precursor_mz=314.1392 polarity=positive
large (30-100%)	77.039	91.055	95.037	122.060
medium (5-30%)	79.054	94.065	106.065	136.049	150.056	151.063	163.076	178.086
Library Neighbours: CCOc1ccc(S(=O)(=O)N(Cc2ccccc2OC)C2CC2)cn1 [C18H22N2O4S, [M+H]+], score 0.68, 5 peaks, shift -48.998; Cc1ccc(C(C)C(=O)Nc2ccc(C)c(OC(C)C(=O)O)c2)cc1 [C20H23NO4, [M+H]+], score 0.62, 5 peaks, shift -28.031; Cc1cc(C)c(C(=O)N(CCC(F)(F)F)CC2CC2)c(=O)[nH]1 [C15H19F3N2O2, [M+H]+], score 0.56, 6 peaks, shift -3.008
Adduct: [M+H]+
Formula: C18H19NO4
Fragments: 122.060 C7H8NO+, 95.037 C5H5NO+, 94.065 C6H8N+, 91.055 C7H7+, 77.039 C6H5+
Diagnostic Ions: 77.039 = phenyl
Smiles: Cc1ccc(OC(C)C(=O)Nc2ccc3c(c2)OCCO3)cc1
Instrument: Bruker timsTOF Pro 2
Collision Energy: 60 eV
Ccs: 179.0
